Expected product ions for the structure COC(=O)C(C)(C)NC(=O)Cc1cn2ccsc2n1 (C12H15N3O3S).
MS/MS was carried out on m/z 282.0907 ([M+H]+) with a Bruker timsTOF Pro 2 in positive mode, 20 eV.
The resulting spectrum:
strong (>30%): 165.013 222.070 282.092
medium (5-30%): 137.017 164.028 250.065
